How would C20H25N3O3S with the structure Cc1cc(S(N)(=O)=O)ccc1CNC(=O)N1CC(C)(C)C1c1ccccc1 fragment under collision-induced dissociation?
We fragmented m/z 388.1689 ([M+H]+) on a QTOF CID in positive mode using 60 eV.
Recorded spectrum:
77.0393,18 <C6H5+>;79.0548,6 <C6H7+>;91.0548,13 <C7H7+>;103.0548,41 <C8H7+>;105.0704,32 <C8H9+>;115.0545,10 <C9H7+>;117.0577,53 <C8H7N+>;120.0812,100 <C8H10N+>;121.0651,47;130.0655,11 <C9H8N+>;131.0730,6 <C9H9N+>;132.0793,18 <C9H10N+>
CCS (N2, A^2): 196.1
